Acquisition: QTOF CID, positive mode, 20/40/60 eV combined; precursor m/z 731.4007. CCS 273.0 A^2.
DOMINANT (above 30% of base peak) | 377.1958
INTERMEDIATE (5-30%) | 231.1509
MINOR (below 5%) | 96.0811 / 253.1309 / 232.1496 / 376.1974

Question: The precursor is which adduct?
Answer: [2M+Na]+
Question: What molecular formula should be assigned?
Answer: C20H26N4O2
Question: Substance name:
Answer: 2-[2-(5-cyclobutyl-1,3,4-oxadiazol-2-yl)piperidin-1-yl]-N-methyl-N-phenylacetamide
Question: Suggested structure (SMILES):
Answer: CN(C(=O)CN1CCCCC1c1nnc(C2CCC2)o1)c1ccccc1
